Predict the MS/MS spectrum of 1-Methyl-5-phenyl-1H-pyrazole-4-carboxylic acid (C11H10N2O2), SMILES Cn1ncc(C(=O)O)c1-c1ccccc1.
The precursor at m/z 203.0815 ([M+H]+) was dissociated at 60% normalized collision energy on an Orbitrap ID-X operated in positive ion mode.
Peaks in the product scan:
42.034 270
91.054 991
95.049 420
115.055 240
116.050 458
117.058 999
118.066 324
130.066 119
